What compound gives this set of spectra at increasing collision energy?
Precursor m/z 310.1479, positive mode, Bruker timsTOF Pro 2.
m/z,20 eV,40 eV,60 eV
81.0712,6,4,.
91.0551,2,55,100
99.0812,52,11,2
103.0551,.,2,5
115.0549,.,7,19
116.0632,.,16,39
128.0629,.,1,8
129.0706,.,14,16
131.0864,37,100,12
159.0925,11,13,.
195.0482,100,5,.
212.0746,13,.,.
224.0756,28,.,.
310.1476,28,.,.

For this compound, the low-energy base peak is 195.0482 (C10H11O2S+) and the high-energy base peak is 91.0551 (C7H7+).
What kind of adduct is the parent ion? [M+H]+. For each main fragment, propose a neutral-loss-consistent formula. 224.0756 C11H14NO2S+, 212.0746 C10H14NO2S+, 195.0482 C10H11O2S+, 131.0864 C10H11+, 129.0706 C10H9+, 116.0632 C9H8+, 115.0549 C9H7+, 99.0812 C6H11O+. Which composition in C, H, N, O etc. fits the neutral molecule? C16H23NO3S. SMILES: C1CCc2cc(S(=O)(=O)NCC3CCOCC3)ccc2C1. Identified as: N-[(oxan-4-yl)methyl]-5,6,7,8-tetrahydronaphthalene-2-sulfonamide.
